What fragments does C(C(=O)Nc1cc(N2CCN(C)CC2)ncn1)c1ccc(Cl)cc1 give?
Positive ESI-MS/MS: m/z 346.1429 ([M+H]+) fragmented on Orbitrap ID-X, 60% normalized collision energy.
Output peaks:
Mz = [58.0648,84.0803,110.0708,125.0148,137.0817,138.0658,150.1019,163.0972,194.1395]
relInt = [3,3,26,7,100,4,4,8,12]
